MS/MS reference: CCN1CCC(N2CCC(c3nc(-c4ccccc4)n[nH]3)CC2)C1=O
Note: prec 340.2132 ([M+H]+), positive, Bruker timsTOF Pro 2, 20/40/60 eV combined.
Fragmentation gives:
340.2149:100 255.1614:67 198.1037:14 212.1192:8 110.0972:6 184.0877:3 193.1347:3 172.0876:2
Collision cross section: 181.2
